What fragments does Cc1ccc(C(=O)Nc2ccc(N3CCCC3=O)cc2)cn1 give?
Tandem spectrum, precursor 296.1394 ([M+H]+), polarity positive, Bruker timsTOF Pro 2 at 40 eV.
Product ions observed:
- abundant (30-100%): 92.049 [C6H6N+],120.045 [C7H6NO+],296.140 [C17H18N3O2+]
- less abundant (5-30%): 94.065 [C6H8N+],211.087 [C13H11N2O+],278.129 [C17H16N3O+]
- low abundance (0-5%): 160.076 [C10H10NO+],175.088 [C10H11N2O+],177.103 [C10H13N2O+],203.083 [C11H11N2O2+]
